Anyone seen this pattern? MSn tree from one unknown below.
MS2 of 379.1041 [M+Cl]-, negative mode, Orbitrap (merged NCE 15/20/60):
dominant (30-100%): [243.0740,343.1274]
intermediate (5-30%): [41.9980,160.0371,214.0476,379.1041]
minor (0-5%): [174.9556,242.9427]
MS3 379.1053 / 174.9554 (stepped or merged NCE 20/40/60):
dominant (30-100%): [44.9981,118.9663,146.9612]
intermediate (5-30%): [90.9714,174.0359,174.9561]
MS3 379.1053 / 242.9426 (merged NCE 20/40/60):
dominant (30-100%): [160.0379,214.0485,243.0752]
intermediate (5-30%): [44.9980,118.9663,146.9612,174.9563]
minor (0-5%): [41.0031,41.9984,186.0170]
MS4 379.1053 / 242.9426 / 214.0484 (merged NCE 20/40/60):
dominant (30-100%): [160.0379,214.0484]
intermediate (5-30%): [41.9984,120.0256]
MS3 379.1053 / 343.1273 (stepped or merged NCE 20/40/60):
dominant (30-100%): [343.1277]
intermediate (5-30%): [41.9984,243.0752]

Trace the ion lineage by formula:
C16H19ClF3N2O3-, minus ClH gives C16H18F3N2O3-
FORMULA	C16H19F3N2O3
SMILES	CC(C)(C)OC(=O)N1CC(C(=O)Nc2cccc(C(F)(F)F)c2)C1
